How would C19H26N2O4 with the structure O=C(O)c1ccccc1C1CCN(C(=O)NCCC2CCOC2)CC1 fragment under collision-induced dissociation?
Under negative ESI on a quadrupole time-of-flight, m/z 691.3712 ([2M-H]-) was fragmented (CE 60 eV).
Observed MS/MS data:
158.098 4 C11H12N-
160.113 7 C11H14N-
204.103 100 C12H14NO2-
301.192 9 C18H25N2O2-
345.181 11 C19H25N2O4-
Ion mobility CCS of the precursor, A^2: 258.8
